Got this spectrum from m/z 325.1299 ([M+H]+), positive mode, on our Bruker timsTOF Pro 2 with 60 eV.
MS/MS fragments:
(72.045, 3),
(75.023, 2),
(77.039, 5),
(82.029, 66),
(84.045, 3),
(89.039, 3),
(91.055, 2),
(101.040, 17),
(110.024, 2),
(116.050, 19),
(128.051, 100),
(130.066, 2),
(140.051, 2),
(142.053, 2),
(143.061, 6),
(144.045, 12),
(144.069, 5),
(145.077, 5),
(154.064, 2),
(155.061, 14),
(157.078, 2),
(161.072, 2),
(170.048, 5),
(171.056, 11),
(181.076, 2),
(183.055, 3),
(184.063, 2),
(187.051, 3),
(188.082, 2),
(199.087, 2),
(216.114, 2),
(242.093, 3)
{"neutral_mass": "324.1222", "diagnostic_ions": "77.039 = phenyl", "formula": "C17H16N4O3", "rdbe": "12", "name": "N-ethyl-2-(3-methyl-1,2-oxazole-5-amido)quinoline-4-carboxamide", "smiles": "CCNC(=O)c1cc(NC(=O)c2cc(C)no2)nc2ccccc12"}
